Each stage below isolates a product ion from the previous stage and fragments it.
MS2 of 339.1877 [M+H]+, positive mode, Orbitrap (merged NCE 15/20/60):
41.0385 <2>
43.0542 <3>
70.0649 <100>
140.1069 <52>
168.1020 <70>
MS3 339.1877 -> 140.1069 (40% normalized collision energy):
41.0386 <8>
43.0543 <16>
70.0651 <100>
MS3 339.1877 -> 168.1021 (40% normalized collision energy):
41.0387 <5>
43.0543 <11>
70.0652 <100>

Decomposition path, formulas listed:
C18H25F2N2O2+ -(C10H11F2NO)-> C8H14NO+
C18H25F2N2O2+ -(C9H11F2N)-> C9H14NO2+
Q: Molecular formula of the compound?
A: C18H24F2N2O2
Q: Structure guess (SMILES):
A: c1cc(F)c(CN(CC)C(=O)C2CCCN2C(=O)C(C)C)c(F)c1
